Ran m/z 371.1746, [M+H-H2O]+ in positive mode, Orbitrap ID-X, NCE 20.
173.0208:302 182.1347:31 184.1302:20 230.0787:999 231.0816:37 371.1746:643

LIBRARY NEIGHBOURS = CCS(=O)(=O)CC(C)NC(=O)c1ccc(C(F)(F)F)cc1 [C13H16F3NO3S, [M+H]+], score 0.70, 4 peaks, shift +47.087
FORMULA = C17H24BF3N2O4
FRAGMENTS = 230.0787 C11H11F3NO+; 182.1347 C9H17BNO2+; 173.0208 C8H4F3O+
SMILES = C(F)(F)(F)c1ccccc1C(=O)NC(C)(C)C(=O)NC(CC(C)C)B(O)O
